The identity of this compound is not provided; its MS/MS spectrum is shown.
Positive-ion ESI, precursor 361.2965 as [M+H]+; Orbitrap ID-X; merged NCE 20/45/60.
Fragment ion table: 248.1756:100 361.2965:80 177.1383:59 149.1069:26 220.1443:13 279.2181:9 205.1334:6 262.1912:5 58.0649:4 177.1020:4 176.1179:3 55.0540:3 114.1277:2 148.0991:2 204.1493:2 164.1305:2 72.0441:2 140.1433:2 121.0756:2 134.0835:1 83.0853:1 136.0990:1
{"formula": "C21H36N4O", "rdbe": "6", "groups": "amide, tertiary amine, pyridine", "smiles": "CCN(CC)c1cc(CCC(=O)NCCN(C)C2CCCCC2)ccn1", "name": "N-{2-[cyclohexyl(methyl)amino]ethyl}-3-[2-(diethylamino)pyridin-4-yl]propanamide"}
